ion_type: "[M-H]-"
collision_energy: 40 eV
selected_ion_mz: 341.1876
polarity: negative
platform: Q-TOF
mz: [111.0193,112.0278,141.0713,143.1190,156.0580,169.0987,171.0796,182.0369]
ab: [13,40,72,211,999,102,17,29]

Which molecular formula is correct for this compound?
C20H26N2O3
Structure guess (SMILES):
COc1ccc2cccc(CC(=O)NC(C)(CC(C)C)C(N)=O)c2c1
